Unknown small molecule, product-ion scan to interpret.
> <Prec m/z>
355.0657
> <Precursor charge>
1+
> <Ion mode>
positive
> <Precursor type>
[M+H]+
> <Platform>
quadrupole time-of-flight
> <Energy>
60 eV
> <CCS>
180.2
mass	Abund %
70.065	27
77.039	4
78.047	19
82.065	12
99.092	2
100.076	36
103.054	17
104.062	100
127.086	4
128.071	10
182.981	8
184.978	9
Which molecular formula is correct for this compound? C15H19BrN2O3. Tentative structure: CC(NC(=O)CN1CCCC1C(=O)O)c1ccc(Br)cc1. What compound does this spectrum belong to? 1-({[1-(4-bromophenyl)ethyl]carbamoyl}methyl)pyrrolidine-2-carboxylic acid.
